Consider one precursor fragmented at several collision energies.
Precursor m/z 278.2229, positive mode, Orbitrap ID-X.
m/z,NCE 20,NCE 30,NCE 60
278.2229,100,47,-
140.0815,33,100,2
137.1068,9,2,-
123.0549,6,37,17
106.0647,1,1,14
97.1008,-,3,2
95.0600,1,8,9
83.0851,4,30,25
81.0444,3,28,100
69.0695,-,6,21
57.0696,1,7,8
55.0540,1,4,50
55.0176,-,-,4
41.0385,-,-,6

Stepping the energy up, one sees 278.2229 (C16H28N3O+) lose its lead to 81.0444 (C4H5N2+).
{"adduct": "[M+H]+", "fragments": "140.0815 C6H10N3O+; 123.0549 C6H7N2O+; 106.0647 C7H8N+; 83.0851 C6H11+; 81.0444 C4H5N2+; 69.0695 C5H9+; 55.0540 C4H7+", "formula": "C16H27N3O", "name": "3-(1H-PYRAZOL-4-YL)-N-(3,3,5,5-TETRAMETHYLCYCLOHEXYL)PROPANAMIDE", "smiles": "CC1(C)CC(NC(=O)CCc2cn[nH]c2)CC(C)(C)C1"}
